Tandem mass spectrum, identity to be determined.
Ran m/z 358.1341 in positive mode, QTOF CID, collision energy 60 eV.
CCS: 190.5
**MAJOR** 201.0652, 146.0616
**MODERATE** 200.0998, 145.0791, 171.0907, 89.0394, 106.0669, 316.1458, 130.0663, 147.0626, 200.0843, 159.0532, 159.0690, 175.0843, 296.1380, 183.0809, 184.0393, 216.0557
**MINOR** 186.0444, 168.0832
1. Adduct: [M+Na]+
2. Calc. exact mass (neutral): 335.1445
3. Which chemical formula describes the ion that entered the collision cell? C17H19F2N3NaO2+
4. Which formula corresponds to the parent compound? C17H19F2N3O2
5. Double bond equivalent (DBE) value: 9
6. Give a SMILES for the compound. n1(-c2ccc(C)cc2)[nH]c(C(=O)N2CCCCC2C(F)F)cc1=O
